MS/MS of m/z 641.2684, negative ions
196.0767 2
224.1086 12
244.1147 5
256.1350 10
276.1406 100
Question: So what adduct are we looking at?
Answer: [2M-H]-
Question: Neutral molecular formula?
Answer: C17H20FNO4
Question: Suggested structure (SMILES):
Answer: COC1(CC(=O)N2CCc3cc(F)c(C(=O)O)cc3C2)CCC1
Question: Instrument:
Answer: Bruker timsTOF Pro 2
Question: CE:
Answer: 60 eV
Question: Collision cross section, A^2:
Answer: 242.4
